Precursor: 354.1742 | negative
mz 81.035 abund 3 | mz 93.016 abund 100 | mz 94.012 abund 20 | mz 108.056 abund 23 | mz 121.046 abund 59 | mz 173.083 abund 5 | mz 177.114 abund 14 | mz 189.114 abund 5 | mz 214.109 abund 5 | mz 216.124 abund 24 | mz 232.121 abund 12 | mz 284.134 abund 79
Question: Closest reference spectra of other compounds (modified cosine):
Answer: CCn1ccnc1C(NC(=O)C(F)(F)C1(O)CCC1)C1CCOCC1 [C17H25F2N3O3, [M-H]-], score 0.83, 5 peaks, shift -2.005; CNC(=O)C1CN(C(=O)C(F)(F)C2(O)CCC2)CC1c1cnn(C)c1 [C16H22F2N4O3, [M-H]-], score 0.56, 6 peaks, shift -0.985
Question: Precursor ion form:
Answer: [M-H]-
Question: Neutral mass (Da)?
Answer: 355.1820
Question: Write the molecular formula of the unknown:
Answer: C16H23F2N5O2
Question: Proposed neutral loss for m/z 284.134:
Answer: C4H6O
Question: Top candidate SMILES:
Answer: Cc1nnc(C2CN(C)CC23CN(C(=O)C(F)(F)C2(O)CCC2)C3)[nH]1
Question: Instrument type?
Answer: Bruker timsTOF Pro 2
Question: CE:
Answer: 40 eV
Question: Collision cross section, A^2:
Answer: 177.5
